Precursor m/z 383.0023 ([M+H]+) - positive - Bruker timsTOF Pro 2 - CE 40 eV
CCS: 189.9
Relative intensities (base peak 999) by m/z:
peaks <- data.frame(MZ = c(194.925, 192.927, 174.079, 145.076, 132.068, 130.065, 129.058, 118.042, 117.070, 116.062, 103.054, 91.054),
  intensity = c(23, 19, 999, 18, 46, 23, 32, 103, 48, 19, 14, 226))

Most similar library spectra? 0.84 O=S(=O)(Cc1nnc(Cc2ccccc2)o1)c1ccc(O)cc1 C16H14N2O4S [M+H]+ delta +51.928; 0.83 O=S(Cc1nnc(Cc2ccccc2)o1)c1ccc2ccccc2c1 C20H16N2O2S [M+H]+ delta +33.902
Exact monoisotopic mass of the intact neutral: 381.9946
Formula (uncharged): C16H12Cl2N2O3S
Any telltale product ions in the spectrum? 91.054 = benzyl/tropylium
Substructures: sulfone; benzene ring; aryl chloride
Connectivity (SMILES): c1cccc(Cc2nnc(CS(=O)(=O)c3ccc(Cl)c(Cl)c3)o2)c1
